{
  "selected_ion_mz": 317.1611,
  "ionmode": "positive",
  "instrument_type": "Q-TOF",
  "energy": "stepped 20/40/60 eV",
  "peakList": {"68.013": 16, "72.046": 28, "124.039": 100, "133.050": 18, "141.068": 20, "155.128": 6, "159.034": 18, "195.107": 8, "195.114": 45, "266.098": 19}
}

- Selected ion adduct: [M+H-H2O]+
- Candidate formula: C16H22N4O4
- SMILES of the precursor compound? C(C)C(CNC(=O)c1ncoc1CC)NC(=O)c1ncoc1CC
